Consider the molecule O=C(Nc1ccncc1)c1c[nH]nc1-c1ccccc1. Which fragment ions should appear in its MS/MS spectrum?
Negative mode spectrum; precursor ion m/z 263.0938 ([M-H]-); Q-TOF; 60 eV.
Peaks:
- > 30 %: 93.045 [C5H5N2-]
- 5–30 %: 143.063 [C9H7N2-], 115.056
CCS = 161.8
